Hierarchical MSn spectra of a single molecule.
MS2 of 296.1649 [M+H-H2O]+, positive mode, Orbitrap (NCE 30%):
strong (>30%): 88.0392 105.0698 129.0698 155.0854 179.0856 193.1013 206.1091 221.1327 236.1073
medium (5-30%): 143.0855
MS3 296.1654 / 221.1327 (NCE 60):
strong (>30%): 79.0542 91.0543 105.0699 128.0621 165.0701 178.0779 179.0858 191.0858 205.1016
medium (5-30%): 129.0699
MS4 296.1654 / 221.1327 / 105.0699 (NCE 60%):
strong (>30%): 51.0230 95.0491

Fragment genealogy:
C19H22NO2+, minus C2H5NO2 gives C17H17+, minus C9H8 gives C8H9+
Molecular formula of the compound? C19H23NO3. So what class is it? Organoheterocyclic compounds / Indoles and derivatives. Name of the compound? Mavoglurant. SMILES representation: COC(=O)N1CCC2C1CCCC2(O)C#Cc1cccc(C)c1.
